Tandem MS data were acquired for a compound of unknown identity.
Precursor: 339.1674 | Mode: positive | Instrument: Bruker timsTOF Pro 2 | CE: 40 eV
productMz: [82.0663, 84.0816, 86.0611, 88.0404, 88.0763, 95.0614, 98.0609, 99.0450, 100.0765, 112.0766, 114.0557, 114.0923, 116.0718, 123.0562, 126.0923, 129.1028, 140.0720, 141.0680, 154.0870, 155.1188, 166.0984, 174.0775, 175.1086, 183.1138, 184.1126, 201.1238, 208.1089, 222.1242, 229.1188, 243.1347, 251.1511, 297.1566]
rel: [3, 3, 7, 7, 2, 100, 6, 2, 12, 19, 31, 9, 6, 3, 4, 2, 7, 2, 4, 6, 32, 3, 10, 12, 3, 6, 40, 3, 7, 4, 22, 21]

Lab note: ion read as [M+H]+, so M = 339.1674 - 1.0073 = 338.1601 Da.
Candidates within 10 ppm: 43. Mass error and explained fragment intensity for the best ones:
C15H22N4O5 +3.3 ppm, 100%
C13H19FN8O2 -4.1 ppm, 100%
C14H23N6O2P -5.6 ppm, 100%
Candidate C15H22N4O5 preferred (+3.3 ppm, RDBE 7); candidates such as C13H19FN8O2 achieve the same coverage only with more heteroatom kinds.
Annotated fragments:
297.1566 C13H21N4O4+, loss of ketene (C2H2O)
251.1511 C12H19N4O2+, loss of C3H4O3
208.1089 C10H14N3O2+, loss of C5H9NO3
166.0984 C8H12N3O+, loss of C7H11NO4
114.0557 C5H8NO2+, loss of C10H15N3O3
112.0766 C6H10NO+, loss of C9H13N3O4
95.0614 C5H7N2+, loss of C10H16N2O5
Likely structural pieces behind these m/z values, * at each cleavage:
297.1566 *N(CC(=O)O)CC1CN(C(=O)C(C)n2cccn2)CCO1
251.1511 *CN(*)CC1CN(C(=O)C(C)n2cccn2)CCO1
208.1089 *C1CN(C(=O)C(C)n2cccn2)CCO1
95.0614 *C(C)n1cccn1
The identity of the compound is CC(=O)N(CC(=O)O)CC1CN(C(=O)C(C)n2cccn2)CCO1, formula C15H22N4O5.
